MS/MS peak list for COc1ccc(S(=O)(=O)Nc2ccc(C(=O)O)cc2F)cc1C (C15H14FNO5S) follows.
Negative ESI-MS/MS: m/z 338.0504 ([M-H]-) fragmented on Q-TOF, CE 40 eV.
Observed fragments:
Tall (>30%): 195.0687; 279.0371 [C13H10FNO3S-] | Medium (5-30%): 215.0746; 194.0609; 214.0677; 122.0369 [C7H6O2-] | Short (<5%): 259.0646; 259.0307 [C13H9NO3S-]; 106.0417 [C7H6O-]; 180.0444; 338.0492 [C15H13FNO5S-]; 167.0730
Collision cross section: 189.0
